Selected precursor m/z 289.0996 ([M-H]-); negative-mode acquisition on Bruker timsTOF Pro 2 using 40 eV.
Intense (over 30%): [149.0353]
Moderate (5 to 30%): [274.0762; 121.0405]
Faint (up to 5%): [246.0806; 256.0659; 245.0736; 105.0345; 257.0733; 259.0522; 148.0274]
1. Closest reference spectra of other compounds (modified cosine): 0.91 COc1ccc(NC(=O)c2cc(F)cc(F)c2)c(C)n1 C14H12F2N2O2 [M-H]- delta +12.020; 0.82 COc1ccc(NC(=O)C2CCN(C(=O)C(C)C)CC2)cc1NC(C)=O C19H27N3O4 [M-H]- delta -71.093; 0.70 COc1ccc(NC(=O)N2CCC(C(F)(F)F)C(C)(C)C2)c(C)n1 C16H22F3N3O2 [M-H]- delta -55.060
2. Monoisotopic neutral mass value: 290.1067
3. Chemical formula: C15H15FN2O3
4. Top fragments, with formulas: 274.0762 C14H11FN2O3-, 256.0659 C14H9FN2O2-, 246.0806 C13H11FN2O2-, 149.0353 C7H5N2O2-, 121.0405 C6H5N2O-
5. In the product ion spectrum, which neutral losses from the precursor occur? CH3 (a methyl radical) to 274.0762
6. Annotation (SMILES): COc1ccc(NC(=O)c2ccc(CO)c(F)c2)c(C)n1
